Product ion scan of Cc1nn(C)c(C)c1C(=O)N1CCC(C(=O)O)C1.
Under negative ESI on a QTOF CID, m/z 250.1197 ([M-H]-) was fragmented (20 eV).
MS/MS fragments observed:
strong (>30%): 206.1293 250.1199
medium (5-30%): 109.0782 152.0843
weak (<5%): 121.0417
CCS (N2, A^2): 171.2
